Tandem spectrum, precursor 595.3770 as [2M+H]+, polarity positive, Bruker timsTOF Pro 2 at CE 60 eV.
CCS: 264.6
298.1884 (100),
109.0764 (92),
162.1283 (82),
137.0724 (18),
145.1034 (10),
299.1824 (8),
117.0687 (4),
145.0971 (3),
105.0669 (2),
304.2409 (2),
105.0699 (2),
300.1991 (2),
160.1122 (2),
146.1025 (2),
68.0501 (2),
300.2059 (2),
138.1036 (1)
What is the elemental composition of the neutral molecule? C18H23N3O. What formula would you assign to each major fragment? 162.1283 C11H16N+, 145.1034 C11H13+, 137.0724 C7H9N2O+, 117.0687 C9H9+, 109.0764 C6H9N2+. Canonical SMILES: Cc1ccccc1C1CCN(C(=O)Cc2c(C)n[nH]c2C)C1.
